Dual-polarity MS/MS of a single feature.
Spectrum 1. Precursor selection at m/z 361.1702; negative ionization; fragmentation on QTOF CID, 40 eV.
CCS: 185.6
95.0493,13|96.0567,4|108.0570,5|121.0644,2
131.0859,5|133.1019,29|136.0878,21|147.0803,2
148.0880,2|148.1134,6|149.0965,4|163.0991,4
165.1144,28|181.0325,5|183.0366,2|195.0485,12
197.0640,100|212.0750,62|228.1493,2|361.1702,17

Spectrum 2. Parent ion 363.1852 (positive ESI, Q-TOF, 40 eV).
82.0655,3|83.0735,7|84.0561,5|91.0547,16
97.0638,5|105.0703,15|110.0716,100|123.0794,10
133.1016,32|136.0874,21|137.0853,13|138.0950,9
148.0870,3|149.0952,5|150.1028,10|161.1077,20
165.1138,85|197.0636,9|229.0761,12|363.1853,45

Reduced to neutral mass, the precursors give 362.1775 from 361.1702 as [M-H]-, 362.1779 from 363.1852 as [M+H]+.
Write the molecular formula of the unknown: C18H26N4O2S
Which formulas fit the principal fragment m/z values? from the [M+H]+ precursor, 165.1138 C8H13N4+; 136.0874 C7H10N3+; 133.1016 C10H13+; 110.0716 C5H8N3+; 91.0547 C7H7+
Structural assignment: CCC(C)c1ccc(S(=O)(=O)N2CCCC(c3n[nH]c(C)n3)C2)cc1
